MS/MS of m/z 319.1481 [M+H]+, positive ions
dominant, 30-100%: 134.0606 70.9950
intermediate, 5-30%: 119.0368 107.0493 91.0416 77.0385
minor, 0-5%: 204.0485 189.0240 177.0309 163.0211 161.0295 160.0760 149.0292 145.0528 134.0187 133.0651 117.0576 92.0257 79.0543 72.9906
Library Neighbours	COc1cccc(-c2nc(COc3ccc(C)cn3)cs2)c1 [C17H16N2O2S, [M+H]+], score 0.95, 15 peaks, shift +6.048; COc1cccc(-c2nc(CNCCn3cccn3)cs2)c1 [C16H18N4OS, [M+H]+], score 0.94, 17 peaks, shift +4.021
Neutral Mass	318.1402
Formula	C17H22N2O2S
Groups	methoxy, secondary amine, benzene ring, thiazole
Smiles	COc1cccc(-c2nc(CNC(C)C3CCCO3)cs2)c1
Name	{[2-(3-methoxyphenyl)-1,3-thiazol-4-yl]methyl}[1-(oxolan-2-yl)ethyl]amine
Instrument	Bruker timsTOF Pro 2
Collision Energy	60 eV
Ccs	178.4
